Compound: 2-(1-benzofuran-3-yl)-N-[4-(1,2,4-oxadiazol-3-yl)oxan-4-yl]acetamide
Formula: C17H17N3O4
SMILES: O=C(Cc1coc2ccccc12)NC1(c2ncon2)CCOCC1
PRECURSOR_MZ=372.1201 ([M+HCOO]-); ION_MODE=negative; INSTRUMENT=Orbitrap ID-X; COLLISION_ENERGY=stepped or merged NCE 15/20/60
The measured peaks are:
41.0140 | 3% "CHN2-"
41.9980 | 5% "CNO-"
44.9977 | 100%
69.0089 | 87% "C2HN2O-"
256.0976 | 4% "C15H14NO3-"
326.1146 | 56% "C17H16N3O4-"
